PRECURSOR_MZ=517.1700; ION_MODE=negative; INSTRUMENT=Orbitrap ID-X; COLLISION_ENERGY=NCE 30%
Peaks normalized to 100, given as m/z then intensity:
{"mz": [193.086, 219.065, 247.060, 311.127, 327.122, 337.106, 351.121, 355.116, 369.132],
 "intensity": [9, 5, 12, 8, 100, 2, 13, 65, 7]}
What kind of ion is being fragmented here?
[M-H]-
So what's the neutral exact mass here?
518.1788
What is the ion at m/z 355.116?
C20H19O6-
Which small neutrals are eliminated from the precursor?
C6H10O5 (an anhydrohexose) to 355.116
What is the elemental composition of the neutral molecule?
C26H30O11
Class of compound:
Phenylpropanoids and polyketides > Flavonoids > Flavonoid glycosides
Origin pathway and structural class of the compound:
Shikimates and Phenylpropanoids / Flavonoids / Dihydroflavonols
SMILES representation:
CC(C)=CCc1c(OC2OC(CO)C(O)C(O)C2O)cc(O)c2c1OC(c1ccc(O)cc1)C(O)C2=O
Best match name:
Phellamurin
Which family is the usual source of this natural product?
Rutaceae
